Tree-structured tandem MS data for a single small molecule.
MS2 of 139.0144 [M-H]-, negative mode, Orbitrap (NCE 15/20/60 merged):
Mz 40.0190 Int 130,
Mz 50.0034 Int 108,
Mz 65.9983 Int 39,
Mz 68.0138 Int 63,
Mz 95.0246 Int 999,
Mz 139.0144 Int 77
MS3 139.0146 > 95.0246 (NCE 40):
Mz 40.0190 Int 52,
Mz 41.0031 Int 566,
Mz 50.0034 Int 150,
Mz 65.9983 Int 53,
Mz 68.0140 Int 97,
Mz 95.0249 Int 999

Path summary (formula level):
C5H3N2O3- -(CO2)-> C4H3N2O-
{"formula": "C5H4N2O3", "smiles": "O=C(O)c1n[nH]ccc1=O"}
